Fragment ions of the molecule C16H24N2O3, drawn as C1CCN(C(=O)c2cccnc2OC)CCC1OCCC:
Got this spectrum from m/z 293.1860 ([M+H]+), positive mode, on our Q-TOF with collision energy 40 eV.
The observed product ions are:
78.0345 | 9 (C5H4N+); 80.0501 | 5 (C5H6N+); 106.0296 | 3 (C6H4NO+); 108.0452 | 3 (C6H6NO+); 136.0401 | 100 (C7H6NO2+)
